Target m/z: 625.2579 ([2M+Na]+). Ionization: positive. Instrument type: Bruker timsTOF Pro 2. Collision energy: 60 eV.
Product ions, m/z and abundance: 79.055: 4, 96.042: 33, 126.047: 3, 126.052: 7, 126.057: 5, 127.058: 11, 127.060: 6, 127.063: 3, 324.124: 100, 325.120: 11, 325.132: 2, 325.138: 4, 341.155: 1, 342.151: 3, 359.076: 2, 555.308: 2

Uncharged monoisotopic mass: 301.1348
Determine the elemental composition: C14H23NO4S
Exercise: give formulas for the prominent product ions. 324.124 C14H23NNaO4S+; 127.060 C4H10NNaO2+; 126.052 C4H9NNaO2+; 96.042 C3H7NNaO+
Compound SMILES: Cc1cc(C)c(C)c(S(=O)(=O)N(CCO)CCO)c1C
